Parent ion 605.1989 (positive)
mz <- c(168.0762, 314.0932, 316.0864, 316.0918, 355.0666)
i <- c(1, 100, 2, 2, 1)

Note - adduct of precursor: [2M+Na]+. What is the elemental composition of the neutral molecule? C14H17N3O2S. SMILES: CNC(=O)CSc1nnc(CC(C)c2ccccc2)o1. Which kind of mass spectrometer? Bruker timsTOF Pro 2. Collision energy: 20 eV. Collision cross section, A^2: 235.5.
